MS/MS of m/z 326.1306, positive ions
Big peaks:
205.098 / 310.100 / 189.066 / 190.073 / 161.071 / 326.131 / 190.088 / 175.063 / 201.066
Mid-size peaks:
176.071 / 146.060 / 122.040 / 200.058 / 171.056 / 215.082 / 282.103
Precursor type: [M+H]+. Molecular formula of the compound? C18H16FN3O2. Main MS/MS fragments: 310.100 C17H13FN3O2+; 201.066 C11H9N2O2+; 200.058 C11H8N2O2+. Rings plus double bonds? 12. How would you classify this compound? Anisoles. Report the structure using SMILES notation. COc1cc2c(cc1OC)-c1[nH]nc(Nc3cccc(F)c3)c1C2. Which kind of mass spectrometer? Orbitrap ID-X. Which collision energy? 45% (normalized).
